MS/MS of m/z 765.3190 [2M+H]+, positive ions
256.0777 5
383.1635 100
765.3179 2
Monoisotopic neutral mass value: 382.1554
Which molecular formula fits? C19H19FN6O2
MS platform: Bruker timsTOF Pro 2
Energy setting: 20 eV
Collision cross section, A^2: 260.6
